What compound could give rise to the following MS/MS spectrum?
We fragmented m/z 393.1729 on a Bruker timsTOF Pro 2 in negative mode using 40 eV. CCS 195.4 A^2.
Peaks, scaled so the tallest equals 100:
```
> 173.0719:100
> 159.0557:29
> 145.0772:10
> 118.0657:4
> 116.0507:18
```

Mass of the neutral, [M-H]- basis: 393.1729 + 1.0073 = 394.1802 Da
98 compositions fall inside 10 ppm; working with C22H23FN4O2 (-0.8 ppm; RDBE 13).
Top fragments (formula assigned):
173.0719 C10H9N2O-, loss of C12H13FN2O
159.0557 C9H7N2O-, loss of C13H15FN2O
145.0772 C9H9N2-, loss of C13H13FN2O2
118.0657 C8H8N-, loss of C14H14FN3O2
116.0507 C8H6N-, loss of C14H16FN3O2
Observed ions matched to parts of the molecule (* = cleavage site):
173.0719 *Cn1cnc2c(C)cccc2c1=O
159.0557 *n1cnc2c(C)cccc2c1=O
Best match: Cc1cccc2c(=O)n(CC(=O)NCC3CCN(c4ccc(F)cc4)C3)cnc12 [C22H23FN4O2]
